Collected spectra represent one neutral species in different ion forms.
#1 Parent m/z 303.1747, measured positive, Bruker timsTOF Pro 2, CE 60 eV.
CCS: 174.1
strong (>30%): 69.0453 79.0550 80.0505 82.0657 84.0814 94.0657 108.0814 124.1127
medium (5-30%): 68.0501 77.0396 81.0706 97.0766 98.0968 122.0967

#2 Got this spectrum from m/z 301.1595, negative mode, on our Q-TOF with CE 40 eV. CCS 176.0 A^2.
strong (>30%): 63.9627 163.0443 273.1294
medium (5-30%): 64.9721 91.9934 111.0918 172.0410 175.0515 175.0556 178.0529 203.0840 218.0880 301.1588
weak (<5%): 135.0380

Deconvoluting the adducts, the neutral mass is 302.1674 from 303.1747 as [M+H]+; 302.1668 from 301.1595 as [M-H]-.
Q: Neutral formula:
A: C14H26N2O3S
Q: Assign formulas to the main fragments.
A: from the [M+H]+ precursor, 124.1127 C8H14N+; 108.0814 C7H10N+; 94.0657 C6H8N+; 82.0657 C5H8N+; 80.0505 C5H6N+
Q: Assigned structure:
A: CC1CN(C2CC2)CC1NS(=O)(=O)CC1CCOCC1
